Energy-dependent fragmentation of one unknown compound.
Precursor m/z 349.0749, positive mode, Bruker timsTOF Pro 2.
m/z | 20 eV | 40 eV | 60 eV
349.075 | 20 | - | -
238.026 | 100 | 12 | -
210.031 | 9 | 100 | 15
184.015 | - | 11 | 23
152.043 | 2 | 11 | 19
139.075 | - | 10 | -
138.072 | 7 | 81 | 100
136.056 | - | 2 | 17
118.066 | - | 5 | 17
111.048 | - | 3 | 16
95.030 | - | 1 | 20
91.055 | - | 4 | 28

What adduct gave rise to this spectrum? [M+H]+
Elemental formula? C13H12F4N4OS
Structure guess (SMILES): CC(Sc1nncn1CC(F)(F)F)C(=O)Nc1cccc(F)c1
Which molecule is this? N-(3-fluorophenyl)-2-{[4-(2,2,2-trifluoroethyl)-4H-1,2,4-triazol-3-yl]sulfanyl}propanamide
